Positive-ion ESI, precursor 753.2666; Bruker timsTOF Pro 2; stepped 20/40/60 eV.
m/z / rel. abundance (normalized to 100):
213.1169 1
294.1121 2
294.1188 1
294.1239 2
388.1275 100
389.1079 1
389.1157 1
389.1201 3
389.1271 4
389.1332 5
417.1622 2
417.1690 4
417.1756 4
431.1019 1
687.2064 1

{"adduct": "[2M+Na]+", "formula": "C20H19N3O4", "groups": "lactam; methoxy; benzene ring; morpholine", "smiles": "COc1cccc(-c2noc(C3OCC(=O)N(C)C3c3ccccc3)n2)c1"}
